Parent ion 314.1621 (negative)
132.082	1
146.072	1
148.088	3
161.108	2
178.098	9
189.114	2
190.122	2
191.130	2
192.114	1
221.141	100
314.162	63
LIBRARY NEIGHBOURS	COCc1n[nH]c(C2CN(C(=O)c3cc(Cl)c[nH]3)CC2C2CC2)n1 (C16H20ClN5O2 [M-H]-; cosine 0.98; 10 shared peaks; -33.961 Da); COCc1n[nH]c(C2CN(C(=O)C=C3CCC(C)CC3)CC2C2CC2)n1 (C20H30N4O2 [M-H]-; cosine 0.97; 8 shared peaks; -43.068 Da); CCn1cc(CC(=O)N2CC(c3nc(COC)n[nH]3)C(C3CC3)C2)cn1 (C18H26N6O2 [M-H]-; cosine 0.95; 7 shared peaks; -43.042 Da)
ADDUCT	[M-H]-
FORMULA	C16H21N5O2
FRAGMENTS	221.141 C11H17N4O-, 178.098 C9H12N3O-
SMILES	COCc1n[nH]c(C2CN(C(=O)c3ccc[nH]3)CC2C2CC2)n1
INSTRUMENT	Bruker timsTOF Pro 2
COLLISION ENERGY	20/40/60 eV combined
CCS	187.0
